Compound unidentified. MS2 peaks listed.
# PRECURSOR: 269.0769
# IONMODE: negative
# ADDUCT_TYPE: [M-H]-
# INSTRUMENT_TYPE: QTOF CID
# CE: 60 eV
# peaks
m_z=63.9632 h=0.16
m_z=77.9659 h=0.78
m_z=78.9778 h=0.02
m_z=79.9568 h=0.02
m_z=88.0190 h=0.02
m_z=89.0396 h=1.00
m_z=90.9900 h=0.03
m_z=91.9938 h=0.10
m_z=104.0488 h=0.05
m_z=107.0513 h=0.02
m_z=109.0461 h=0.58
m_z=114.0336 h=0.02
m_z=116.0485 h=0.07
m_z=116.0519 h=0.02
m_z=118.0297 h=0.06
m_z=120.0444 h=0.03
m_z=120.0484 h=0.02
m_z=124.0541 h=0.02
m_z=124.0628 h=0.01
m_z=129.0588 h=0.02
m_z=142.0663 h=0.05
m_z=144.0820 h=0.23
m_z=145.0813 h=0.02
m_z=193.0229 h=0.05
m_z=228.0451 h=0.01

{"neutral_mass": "270.0838", "precursor_ion": "C12H14FN2O2S-", "fragments": "109.0461 C7H6F-, 89.0396 C7H5-, 77.9659 NO2S-", "formula": "C12H15FN2O2S", "rdbe": "6", "groups": "nitrile, sulfonamide, benzene ring, aryl fluoride", "smiles": "CCC(CC#N)NS(=O)(=O)c1c(C)cccc1F"}
